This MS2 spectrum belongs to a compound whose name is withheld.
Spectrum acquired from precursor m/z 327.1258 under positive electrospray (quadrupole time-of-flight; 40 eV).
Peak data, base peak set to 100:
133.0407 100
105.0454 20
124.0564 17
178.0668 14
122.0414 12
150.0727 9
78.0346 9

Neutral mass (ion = [M+H]+): 327.1258 - 1.0073 = 326.1185 Da.
Note: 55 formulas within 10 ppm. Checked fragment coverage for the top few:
C10H15FN10S -0.2 ppm, 100%
C17H15FN4O2 +1.9 ppm, 100%
C12H16ClFN8 +4.5 ppm, 100%
No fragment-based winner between C17H15FN4O2 and C10H15FN10S; C17H15FN4O2 is assigned (+1.9 ppm, RDBE 12).
Interpretation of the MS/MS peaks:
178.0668 C10H9FNO+, loss of C7H7N3O
150.0727 C9H9FN+, loss of C8H7N3O2
124.0564 C7H7FN+, loss of C10H9N3O2
122.0414 C7H5FN+, loss of C10H11N3O2
This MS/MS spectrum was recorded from Cn1cc(C#N)cc1C(=O)NC1CCN(c2ccccc2F)C1=O, which has the formula C17H15FN4O2.
Closely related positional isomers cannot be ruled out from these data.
